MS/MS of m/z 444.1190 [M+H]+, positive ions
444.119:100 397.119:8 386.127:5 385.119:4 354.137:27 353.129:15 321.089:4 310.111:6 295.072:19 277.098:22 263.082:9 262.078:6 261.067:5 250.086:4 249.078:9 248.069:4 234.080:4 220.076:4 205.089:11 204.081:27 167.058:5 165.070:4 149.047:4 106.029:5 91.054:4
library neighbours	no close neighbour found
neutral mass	443.1117
formula	C24H17N3O6
fragments	397.119 C24H17N2O4+, 354.137 C23H18N2O2+, 353.129 C23H17N2O2+, 295.072 C16H11N2O4+, 277.098 C17H13N2O2+, 263.082 C16H11N2O2+, 261.067 C16H9N2O2+, 106.029 C6H4NO+
smiles	COc1ccc2nc(C=Cc3cccc([N+](=O)[O-])c3)n(-c3ccc(C(=O)O)cc3)c(=O)c2c1
name	QNZ46
instrument	Orbitrap ID-X
collision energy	stepped or merged NCE 20/60
